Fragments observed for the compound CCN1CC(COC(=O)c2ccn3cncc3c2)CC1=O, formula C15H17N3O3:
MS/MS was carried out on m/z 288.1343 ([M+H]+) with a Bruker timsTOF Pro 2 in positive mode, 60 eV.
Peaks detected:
m/z: 65.0386 int: 3
m/z: 80.0494 int: 32
m/z: 81.0333 int: 9
m/z: 90.0341 int: 13
m/z: 92.0499 int: 6
m/z: 94.0290 int: 6
m/z: 108.0448 int: 40
m/z: 109.0290 int: 3
m/z: 117.0452 int: 7
m/z: 118.0290 int: 11
m/z: 136.0397 int: 100
m/z: 163.0505 int: 12
Ion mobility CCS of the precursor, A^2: 168.0
